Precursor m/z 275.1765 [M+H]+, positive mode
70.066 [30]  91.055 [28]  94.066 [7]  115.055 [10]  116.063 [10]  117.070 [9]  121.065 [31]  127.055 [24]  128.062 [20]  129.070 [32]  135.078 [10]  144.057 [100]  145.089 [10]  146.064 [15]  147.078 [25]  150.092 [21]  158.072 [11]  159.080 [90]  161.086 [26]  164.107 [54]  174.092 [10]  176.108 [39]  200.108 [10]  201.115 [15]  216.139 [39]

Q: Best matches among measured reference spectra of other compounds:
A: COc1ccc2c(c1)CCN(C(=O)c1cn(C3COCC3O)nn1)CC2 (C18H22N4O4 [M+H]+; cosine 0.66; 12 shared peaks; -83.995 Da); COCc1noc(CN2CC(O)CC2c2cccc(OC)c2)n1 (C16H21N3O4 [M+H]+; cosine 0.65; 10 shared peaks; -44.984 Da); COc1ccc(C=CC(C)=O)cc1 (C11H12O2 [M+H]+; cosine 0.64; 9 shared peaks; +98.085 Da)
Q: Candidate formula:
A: C16H22N2O2
Q: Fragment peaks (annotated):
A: 216.139 C14H18NO+, 176.108 C11H14NO+, 164.107 C10H14NO+, 159.080 C11H11O+, 144.057 C10H8O+, 129.070 C10H9+, 121.065 C8H9O+, 70.066 C4H8N+
Q: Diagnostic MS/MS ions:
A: 91.055 = benzyl/tropylium, 70.066 = pyrrolinium (proline/pyrrolidine immonium)
Q: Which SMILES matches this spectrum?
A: COc1cccc(C2C(NC(C)=O)CCN2C2CC2)c1
Q: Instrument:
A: Bruker timsTOF Pro 2
Q: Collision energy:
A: 40 eV
Q: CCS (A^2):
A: 165.5
